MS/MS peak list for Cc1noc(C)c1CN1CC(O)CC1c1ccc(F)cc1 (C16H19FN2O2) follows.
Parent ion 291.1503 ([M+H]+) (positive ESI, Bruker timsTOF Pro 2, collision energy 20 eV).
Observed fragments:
68.0496[7.9]
110.0605[100.0]
164.0877[15.6]
180.0824[4.3]
182.0980[31.6]
291.1510[21.5]
